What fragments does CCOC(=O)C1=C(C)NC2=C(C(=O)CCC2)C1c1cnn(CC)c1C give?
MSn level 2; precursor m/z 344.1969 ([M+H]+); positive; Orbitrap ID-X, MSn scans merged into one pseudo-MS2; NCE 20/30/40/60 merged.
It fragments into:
strong (>30%): 206.0810 [C11H12NO3+] 234.1123 [C13H16NO3+] 344.1960 [C19H26N3O3+]
medium (5-30%): 83.0602 [C4H7N2+] 111.0916 [C6H11N2+] 117.0572 [C8H7N+] 160.0755 [C10H10NO+] 188.0704 [C11H10NO2+]
weak (<5%): 106.0650 [C7H8N+] 132.0806 [C9H10N+] 150.0547 [C8H8NO2+] 162.0911 [C10H12NO+]
